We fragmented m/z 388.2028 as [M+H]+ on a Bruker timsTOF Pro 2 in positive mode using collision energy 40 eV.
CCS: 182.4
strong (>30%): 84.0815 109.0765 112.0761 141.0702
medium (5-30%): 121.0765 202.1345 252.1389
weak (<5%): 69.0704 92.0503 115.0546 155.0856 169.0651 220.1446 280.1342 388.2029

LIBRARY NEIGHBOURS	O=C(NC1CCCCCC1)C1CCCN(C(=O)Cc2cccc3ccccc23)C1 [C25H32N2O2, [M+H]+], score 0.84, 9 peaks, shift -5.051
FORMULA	C24H25N3O2
DIAGNOSTIC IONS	84.0815 = tetrahydropyridinium (piperidine type)
GROUPS	amide; benzene ring; pyridine; piperidine
SMILES	Cc1cccc(NC(=O)C2CCCN(C(=O)Cc3cccc4ccccc34)C2)n1
